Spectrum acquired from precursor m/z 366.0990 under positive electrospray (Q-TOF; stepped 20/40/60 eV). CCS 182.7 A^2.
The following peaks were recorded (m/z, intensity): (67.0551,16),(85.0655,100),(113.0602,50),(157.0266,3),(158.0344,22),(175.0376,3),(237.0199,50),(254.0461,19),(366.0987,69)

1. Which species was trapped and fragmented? [M+H]+
2. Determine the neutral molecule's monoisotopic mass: 365.0909
3. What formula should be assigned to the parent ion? C15H19F3NO4S+
4. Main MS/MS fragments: 237.0199 C9H8F3O2S+, 113.0602 C6H9O2+, 85.0655 C5H9O+
5. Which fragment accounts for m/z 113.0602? C6H9O2+
6. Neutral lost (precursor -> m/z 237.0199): C6H11NO2
7. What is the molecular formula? C15H18F3NO4S
8. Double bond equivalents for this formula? 6
9. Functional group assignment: amide; benzene ring; trifluoromethyl
10. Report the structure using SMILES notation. CS(=O)(=O)c1cc(CNC(=O)C2CCOCC2)cc(C(F)(F)F)c1
